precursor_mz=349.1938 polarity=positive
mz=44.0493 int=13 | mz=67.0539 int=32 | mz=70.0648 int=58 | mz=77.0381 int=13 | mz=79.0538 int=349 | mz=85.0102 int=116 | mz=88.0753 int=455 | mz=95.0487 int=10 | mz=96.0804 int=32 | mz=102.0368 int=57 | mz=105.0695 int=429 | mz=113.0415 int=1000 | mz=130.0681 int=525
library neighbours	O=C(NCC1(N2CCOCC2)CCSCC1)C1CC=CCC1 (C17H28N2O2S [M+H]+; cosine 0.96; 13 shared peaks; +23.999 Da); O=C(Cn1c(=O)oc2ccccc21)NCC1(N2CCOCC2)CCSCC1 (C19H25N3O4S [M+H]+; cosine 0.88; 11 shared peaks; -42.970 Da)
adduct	[M+H]+
neutral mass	348.1871
candidate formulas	C11H24N8O5 (-1.3 ppm), C19H28N2O2S (-1.8 ppm), C13H27F3N2O5 (-2.0 ppm), C12H25FN8OS (+2.6 ppm), C11H27ClF2N6O2 (+3.8 ppm); 19 CHNOPSFCl formulas within 5 ppm
formula	C19H28N2O2S
fragments	130.0681 C6H12NS+, 113.0415 C6H9S+, 105.0695 C8H9+, 88.0753 C4H10NO+, 79.0538 C6H7+
groups	amide, tertiary amine, thioether, benzene ring, morpholine
smiles	Cc1cccc(CC(=O)NCC2(N3CCOCC3)CCSCC2)c1
instrument	Orbitrap ID-X
collision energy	60% (normalized)
